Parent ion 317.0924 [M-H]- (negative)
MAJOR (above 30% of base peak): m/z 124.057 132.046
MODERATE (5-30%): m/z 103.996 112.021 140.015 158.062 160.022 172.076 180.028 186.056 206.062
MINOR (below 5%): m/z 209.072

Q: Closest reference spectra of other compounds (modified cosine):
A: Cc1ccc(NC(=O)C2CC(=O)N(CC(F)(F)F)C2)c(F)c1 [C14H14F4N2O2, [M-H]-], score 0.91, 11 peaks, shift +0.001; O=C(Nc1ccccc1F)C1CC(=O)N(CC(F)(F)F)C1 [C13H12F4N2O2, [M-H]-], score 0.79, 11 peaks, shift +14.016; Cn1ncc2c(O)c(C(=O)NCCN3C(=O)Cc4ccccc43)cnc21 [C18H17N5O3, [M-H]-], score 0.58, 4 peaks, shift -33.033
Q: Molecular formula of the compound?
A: C14H14F4N2O2
Q: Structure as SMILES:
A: Cc1ccc(F)c(NC(=O)C2CC(=O)N(CC(F)(F)F)C2)c1
Q: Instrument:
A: Bruker timsTOF Pro 2
Q: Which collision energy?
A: 40 eV
Q: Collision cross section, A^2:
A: 170.9
